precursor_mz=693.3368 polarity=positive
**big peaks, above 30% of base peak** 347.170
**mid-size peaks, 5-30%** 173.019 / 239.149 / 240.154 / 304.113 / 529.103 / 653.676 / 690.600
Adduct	[2M+H]+
Formula	C17H22N4O4
Instrument	Bruker timsTOF Pro 2
Collision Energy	60 eV
Ccs	261.7
